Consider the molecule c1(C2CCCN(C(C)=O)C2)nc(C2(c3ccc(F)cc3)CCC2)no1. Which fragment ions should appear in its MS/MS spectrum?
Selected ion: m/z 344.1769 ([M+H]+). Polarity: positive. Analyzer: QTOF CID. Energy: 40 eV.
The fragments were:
84.0811: 11 C5H10N+, 101.0393: 8, 109.0456: 49 C7H6F+,
112.0765: 23 C6H10NO+, 121.0457: 100 C8H6F+, 126.0923: 5 C7H12NO+,
129.0708: 8, 134.0537: 7 C9H7F+, 147.0611: 10 C10H8F+,
149.0771: 73 C10H10F+, 163.0672: 5 C9H8FN2+, 164.0512: 3,
174.0722: 15, 191.0987: 3 C11H12FN2+, 192.0826: 4
